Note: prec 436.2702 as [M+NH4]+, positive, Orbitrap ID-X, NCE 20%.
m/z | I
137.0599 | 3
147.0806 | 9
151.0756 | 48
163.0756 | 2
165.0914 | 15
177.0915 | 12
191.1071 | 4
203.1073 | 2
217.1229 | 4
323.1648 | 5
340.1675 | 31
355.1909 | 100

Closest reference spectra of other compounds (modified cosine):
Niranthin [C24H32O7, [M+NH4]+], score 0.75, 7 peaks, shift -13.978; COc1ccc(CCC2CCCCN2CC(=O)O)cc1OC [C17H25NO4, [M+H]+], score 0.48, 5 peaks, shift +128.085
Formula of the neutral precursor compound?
C24H34O6
What's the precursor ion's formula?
C24H38NO6+
What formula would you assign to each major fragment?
355.1909 C22H27O4+; 177.0915 C11H13O2+; 165.0914 C10H13O2+; 151.0756 C9H11O2+; 147.0806 C10H11O+
Compound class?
Lignans, neolignans and related compounds > Dibenzylbutane lignans
Natural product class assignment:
Shikimates and Phenylpropanoids / Lignans
Compound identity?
Phyllanthin
Which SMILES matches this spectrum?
COCC(Cc1ccc(OC)c(OC)c1)C(COC)Cc1ccc(OC)c(OC)c1
Isolated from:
Phyllanthus niruri, Phyllanthus amarus, Phyllanthus urinaria, among others
